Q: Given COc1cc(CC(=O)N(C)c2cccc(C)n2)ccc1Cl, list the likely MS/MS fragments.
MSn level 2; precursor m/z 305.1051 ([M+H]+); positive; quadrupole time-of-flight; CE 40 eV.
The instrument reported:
m/z 91.0549 (3); m/z 92.0498 (8); m/z 105.0340 (3); m/z 108.0687 (10); m/z 121.0762 (4); m/z 123.0920 (88); m/z 125.0156 (8); m/z 155.0262 (100)
